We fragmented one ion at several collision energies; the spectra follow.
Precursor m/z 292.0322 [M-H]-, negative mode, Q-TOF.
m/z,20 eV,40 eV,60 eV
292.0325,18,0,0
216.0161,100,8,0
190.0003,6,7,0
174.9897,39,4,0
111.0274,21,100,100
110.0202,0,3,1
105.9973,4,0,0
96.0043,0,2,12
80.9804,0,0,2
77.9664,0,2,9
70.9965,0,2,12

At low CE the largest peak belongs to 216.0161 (C8H10NO2S2-); by high CE, 111.0274 (C6H7S-) is largest.
1. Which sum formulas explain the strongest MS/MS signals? 216.0161 C8H10NO2S2-, 174.9897 C6H7O2S2-, 111.0274 C6H7S-, 96.0043 C5H4S-
2. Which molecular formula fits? C10H15NO5S2
3. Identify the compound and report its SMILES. COCC(NS(=O)(=O)c1cc(C)c(C)s1)C(=O)O
4. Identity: 2-(4,5-dimethylthiophene-2-sulfonamido)-3-methoxypropanoic acid
